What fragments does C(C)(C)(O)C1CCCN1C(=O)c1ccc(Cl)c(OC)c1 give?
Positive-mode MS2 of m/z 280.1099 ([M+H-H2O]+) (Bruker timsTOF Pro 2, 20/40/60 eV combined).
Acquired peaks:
Tall: 169.0060 [C8H6ClO2+]; 280.1102 [C15H19ClNO2+] | Medium: 77.0383 [C6H5+]; 110.9999 [C6H4Cl+]; 125.9871 [C6H3ClO+]; 141.0105 [C7H6ClO+] | Short: 75.0226 [C6H3+]; 113.0153 [C6H6Cl+]
CCS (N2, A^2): 163.8
